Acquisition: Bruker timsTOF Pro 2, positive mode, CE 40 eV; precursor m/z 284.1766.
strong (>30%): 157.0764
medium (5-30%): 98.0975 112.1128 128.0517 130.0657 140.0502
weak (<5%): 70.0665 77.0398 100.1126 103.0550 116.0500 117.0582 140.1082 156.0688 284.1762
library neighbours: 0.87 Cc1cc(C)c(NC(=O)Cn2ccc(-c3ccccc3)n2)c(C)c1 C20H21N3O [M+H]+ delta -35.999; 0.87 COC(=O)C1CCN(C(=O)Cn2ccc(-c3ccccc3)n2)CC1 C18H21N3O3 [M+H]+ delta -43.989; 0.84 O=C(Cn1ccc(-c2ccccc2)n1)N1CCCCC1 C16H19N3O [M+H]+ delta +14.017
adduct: [M+H]+
candidate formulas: C14H22FN3O2 (-1.0 ppm), C17H21N3O (+3.0 ppm), C16H26ClNO (-3.4 ppm), C14H25N3OS (-8.9 ppm); 14 CHNOPSFCl formulas within 10 ppm
formula: C17H21N3O
fragments: 157.0764 C10H9N2+; 112.1128 C7H14N+; 98.0975 C6H12N+
rdbe: 9
smiles: CC1CCN(C(=O)Cn2ccc(-c3ccccc3)n2)CC1
